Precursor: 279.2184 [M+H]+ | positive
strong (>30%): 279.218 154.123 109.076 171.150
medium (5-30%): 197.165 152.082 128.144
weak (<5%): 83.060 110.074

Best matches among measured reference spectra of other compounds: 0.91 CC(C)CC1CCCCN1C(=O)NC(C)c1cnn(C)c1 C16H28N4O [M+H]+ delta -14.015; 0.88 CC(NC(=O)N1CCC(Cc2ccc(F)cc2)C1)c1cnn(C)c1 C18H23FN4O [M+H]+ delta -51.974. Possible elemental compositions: C15H26N4O (+1.7 ppm), C14H30O5 (+6.5 ppm), C8H23FN10 (+7.2 ppm); 6 CHNOPSFCl formulas within 10 ppm. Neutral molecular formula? C15H26N4O. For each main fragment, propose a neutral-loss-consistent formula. 171.150 C9H19N2O+; 154.123 C9H16NO+; 109.076 C6H9N2+. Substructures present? urea, pyrazole. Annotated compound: 4,4-dimethyl-N-[1-(1-methyl-1H-pyrazol-4-yl)ethyl]azepane-1-carboxamide. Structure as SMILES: CC(NC(=O)N1CCCC(C)(C)CC1)c1cnn(C)c1. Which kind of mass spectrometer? Bruker timsTOF Pro 2. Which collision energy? 20 eV. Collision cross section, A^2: 176.2.
